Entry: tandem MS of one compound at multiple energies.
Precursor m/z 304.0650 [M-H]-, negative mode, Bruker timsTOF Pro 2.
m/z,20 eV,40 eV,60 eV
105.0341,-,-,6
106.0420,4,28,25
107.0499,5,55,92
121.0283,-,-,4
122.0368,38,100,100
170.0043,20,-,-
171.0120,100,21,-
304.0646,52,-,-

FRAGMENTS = 171.0120 C7H7O3S-; 170.0043 C7H6O3S-; 107.0499 C7H7O-; 106.0420 C7H6O-
FORMULA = C15H15NO4S
SMILES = Cc1ccc(O)c(S(=O)(=O)N2CCOc3ccccc32)c1
